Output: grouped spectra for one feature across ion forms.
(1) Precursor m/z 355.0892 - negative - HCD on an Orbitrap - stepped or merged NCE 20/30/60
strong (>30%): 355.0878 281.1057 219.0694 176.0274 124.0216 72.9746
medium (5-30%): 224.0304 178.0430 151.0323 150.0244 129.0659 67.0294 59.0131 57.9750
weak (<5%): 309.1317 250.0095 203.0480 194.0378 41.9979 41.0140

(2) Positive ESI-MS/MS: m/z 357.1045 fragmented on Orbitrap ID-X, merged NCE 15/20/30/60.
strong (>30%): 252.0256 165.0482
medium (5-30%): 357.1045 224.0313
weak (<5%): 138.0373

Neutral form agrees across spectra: 356.0965 from 355.0892 as [M-H]-; 356.0972 from 357.1045 as [M+H]+.
Identify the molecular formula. C14H20N4O3S2. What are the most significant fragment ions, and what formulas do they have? from the [M+H]+ precursor, 252.0256 C10H10N3OS2+, 224.0313 C9H10N3S2+, 165.0482 C8H9N2S+. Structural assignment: Cc1sc2nc(SCC(=O)NCCOCCO)nc(N)c2c1C.
